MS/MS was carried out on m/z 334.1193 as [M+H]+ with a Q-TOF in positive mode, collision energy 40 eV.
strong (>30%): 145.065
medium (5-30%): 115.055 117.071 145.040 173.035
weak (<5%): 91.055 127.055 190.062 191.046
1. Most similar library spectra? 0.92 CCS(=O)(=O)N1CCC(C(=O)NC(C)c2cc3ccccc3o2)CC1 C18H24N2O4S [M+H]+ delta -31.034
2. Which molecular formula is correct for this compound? C19H15N3O3
3. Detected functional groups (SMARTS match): amide; benzene ring; furan
4. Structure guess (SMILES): CC(NC(=O)c1n[nH]c2ccccc2c1=O)c1cc2ccccc2o1
5. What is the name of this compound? N-[(1S)-1-(1-benzofuran-2-yl)ethyl]-4-oxo-1,4-dihydrocinnoline-3-carboxamide
